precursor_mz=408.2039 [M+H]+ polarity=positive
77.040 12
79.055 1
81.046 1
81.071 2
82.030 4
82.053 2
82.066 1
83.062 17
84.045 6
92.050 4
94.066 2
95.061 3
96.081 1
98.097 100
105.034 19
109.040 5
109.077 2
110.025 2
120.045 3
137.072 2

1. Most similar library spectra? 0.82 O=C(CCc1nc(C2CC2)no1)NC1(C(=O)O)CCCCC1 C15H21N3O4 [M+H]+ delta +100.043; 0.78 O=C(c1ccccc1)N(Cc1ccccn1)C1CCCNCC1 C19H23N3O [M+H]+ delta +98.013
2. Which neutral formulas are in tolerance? C22H25N5O3 (+2.2 ppm), C20H22FN9 (-3.9 ppm), C19H35Cl2N3S (+9.2 ppm); 86 CHNOPSFCl formulas within 10 ppm
3. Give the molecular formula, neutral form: C22H25N5O3
4. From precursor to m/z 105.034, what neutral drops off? C15H21N5O2
5. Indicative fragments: 77.040 = phenyl
6. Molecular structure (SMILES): O=C(CCc1nc(C2CC2)no1)N1CCCCCC1c1noc(-c2ccccc2)n1
7. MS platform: Bruker timsTOF Pro 2
8. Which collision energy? 60 eV
9. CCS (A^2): 206.1
